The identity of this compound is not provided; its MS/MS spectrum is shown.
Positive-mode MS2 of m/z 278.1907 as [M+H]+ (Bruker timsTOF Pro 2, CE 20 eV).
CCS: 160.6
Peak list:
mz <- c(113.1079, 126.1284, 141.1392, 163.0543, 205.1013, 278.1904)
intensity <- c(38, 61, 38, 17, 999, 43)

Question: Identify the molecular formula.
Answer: C12H27N3O2S
Question: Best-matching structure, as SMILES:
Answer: CCCN1CCC(NS(=O)(=O)N(CC)CC)CC1
